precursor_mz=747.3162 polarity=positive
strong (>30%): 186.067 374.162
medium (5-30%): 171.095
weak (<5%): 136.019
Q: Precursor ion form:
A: [2M+H]+
Q: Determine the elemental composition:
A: C21H19N5O2
Q: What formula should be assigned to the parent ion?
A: C42H39N10O4+
Q: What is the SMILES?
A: Cc1nnc(-c2ccc(C(=O)N3CCC4(C3)C(=O)Nc3ccccc34)cc2)[nH]1
Q: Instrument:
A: Bruker timsTOF Pro 2
Q: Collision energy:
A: 40 eV
Q: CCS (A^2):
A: 218.3
